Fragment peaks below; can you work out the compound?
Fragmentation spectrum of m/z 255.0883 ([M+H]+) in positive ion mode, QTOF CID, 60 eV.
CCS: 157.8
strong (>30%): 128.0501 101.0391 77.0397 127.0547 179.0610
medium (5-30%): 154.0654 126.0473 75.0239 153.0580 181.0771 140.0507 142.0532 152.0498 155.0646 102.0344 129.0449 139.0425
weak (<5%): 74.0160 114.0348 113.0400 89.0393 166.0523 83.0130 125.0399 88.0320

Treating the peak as [M+H]+ leaves a neutral of 255.0883 - 1.0073 = 254.0810 Da.
Accurate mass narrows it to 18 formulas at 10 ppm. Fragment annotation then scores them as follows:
C10H11FN4O3 -1.9 ppm, 95%
C13H10N4O2 +2.6 ppm, 98%
C11H15N2O3P -4.0 ppm, 87%
Assigned: C13H10N4O2; ppm error +2.6; rings + double bonds 11.
Reading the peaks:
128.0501 C9H6N+, loss of C4H5N3O2
113.0400 C9H5+, loss of C4H6N4O2
77.0397 C6H5+, loss of C7H6N4O2; phenyl
Spectrum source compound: Cc1c(C(=O)O)nnn1-c1ccc2ncccc2c1, C13H10N4O2.
